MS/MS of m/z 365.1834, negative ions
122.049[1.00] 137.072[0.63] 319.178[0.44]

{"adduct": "[M+HCOO]-", "neutral_mass": "320.1848", "formula": "C16H24N4O3", "name": "1-[(1-acetylpiperidin-4-yl)methyl]-3-(2-methoxy-5-methylpyridin-3-yl)urea", "smiles": "COc1ncc(C)cc1NC(=O)NCC1CCN(C(C)=O)CC1", "instrument": "Bruker timsTOF Pro 2", "collision_energy": "stepped 20/40/60 eV", "ccs": "196.8"}
